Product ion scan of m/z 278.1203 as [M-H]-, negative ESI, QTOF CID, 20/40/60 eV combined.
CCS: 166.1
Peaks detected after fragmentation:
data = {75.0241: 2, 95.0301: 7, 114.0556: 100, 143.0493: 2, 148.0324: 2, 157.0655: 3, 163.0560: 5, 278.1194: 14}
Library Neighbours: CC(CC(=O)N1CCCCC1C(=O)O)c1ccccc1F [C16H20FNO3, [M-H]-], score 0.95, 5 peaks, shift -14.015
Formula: C15H18FNO3
Precursor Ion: C15H17FNO3-
Groups: carboxylic acid, amide, benzene ring, aryl fluoride
Smiles: CC(CC(=O)N(CC(=O)O)C1CC1)c1ccccc1F
